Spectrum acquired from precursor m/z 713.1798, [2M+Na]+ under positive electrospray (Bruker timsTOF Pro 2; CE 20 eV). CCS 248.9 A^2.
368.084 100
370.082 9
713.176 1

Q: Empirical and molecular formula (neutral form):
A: C17H16FN3O2S
